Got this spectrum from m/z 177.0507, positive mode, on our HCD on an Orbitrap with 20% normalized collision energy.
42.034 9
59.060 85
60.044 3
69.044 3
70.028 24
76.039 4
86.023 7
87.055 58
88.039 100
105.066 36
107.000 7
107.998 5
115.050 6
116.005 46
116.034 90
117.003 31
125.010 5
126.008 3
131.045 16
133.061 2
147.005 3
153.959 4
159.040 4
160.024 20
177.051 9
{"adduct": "[M+H]+", "candidate_formulas": "C5H8N2O5 (+0.6 ppm), C11H6F2 (-1.9 ppm), C8H13ClS (+4.4 ppm); 4 CHNOPSFCl formulas within 5 ppm", "formula": "C5H8N2O5", "fragments": "116.034 C4H6NO3+, 88.039 C3H6NO2+, 59.060 C2H7N2+", "rdbe": "3", "class": "Amino acids, peptides, and analogues", "np_class": "Amino acids and Peptides / Small peptides / Aminoacids", "smiles": "NC(CNC(=O)C(=O)O)C(=O)O", "name": "Dencichin"}
